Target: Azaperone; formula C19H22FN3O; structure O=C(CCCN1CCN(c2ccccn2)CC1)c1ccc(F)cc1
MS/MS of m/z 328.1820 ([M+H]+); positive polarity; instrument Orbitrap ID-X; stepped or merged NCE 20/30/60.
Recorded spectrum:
# over 30%
121.0760 [C7H9N2+] 123.0240 [C7H4FO+] 165.0712 [C10H10FO+] 328.1821 [C19H23FN3O+]
# 5 to 30%
147.0917 [C9H11N2+]
# up to 5%
96.0442 [C5H6NO+] 113.0396
